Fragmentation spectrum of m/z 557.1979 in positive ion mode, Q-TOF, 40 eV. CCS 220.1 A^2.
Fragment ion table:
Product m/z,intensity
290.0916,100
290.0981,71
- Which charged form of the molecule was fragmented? [2M+Na]+
- Which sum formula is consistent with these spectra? C12H17N3O2S
